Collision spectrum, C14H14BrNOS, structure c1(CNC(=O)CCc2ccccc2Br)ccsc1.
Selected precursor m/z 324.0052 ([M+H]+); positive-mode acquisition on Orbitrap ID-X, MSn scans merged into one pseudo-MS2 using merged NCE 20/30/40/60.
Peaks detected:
44.9793 25
51.0229 3
53.0385 20
68.9791 3
77.0385 10 (C6H5+)
78.0463 16 (C6H6+)
90.0462 3 (C7H6+)
95.0490 6
97.0104 100 (C5H5S+)
103.0540 13 (C8H7+)
104.0618 37 (C8H8+)
168.9646 4 (C7H6Br+)
182.9803 26 (C8H8Br+)
210.9753 39 (C9H8BrO+)
240.0018 9 (C10H11BrNO+)
324.0050 10 (C14H15BrNOS+)
